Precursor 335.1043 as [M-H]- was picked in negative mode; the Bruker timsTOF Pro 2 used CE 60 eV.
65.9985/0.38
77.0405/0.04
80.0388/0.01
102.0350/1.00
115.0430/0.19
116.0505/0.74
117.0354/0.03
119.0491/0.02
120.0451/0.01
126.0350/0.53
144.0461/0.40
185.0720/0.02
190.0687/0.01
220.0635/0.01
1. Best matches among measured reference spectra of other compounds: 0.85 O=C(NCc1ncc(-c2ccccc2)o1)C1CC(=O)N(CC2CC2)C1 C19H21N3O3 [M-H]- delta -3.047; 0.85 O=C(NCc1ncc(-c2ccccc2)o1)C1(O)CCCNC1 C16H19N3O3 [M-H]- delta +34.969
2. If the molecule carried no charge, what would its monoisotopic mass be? 336.1110
3. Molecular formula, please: C19H16N2O4
4. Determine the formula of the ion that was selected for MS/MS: C19H15N2O4-
5. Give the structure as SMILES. CC(NC(=O)c1cccc(C(=O)O)c1)c1ncc(-c2ccccc2)o1
